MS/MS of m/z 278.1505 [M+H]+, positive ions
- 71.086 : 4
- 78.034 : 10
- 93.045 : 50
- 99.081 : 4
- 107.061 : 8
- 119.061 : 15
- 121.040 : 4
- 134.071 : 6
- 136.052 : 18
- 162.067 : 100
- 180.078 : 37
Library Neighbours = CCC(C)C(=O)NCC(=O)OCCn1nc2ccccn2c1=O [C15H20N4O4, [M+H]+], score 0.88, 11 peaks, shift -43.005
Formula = C14H19N3O3
Fragments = 180.078 C8H10N3O2+; 162.067 C8H8N3O+; 136.052 C6H6N3O+
Smiles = CC(C)(C)CC(=O)OCCn1nc2ccccn2c1=O
Instrument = Bruker timsTOF Pro 2
Collision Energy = 40 eV
Ccs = 163.2
